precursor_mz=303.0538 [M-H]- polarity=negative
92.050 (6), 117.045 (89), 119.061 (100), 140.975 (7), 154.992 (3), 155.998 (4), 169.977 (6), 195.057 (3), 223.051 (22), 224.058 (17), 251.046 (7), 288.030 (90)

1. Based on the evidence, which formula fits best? C15H13ClN2O3
2. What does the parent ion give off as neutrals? CH3 (a methyl radical) to 288.030
3. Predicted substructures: amide; phenol; methoxy; benzene ring; pyridine; aryl chloride
4. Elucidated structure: COc1cc(C(=O)N2CCc3cnccc32)cc(Cl)c1O
5. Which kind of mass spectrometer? Bruker timsTOF Pro 2
6. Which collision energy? 40 eV
7. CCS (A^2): 180.8
